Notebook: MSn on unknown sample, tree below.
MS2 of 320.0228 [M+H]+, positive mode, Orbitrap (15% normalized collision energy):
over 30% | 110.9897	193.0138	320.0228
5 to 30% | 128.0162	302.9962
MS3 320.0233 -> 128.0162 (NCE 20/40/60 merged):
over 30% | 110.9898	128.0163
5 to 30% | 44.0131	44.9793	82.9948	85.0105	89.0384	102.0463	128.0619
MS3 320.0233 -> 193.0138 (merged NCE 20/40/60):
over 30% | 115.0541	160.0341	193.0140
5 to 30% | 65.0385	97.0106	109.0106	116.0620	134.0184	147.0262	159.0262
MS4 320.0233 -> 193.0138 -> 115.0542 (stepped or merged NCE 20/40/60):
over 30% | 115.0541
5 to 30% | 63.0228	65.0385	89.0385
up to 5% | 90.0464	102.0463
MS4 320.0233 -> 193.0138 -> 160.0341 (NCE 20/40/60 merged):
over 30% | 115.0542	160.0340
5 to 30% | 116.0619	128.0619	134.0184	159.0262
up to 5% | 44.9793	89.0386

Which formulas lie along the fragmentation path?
C15H14NOS3+ -(C10H8S2)-> C5H6NOS+
C15H14NOS3+ -(C5H5NOS)-> C10H9S2+ -(HS)-> C10H8S+
formula	C15H13NOS3
smiles	O=C(NCCc1ccc(-c2cccs2)s1)c1cccs1
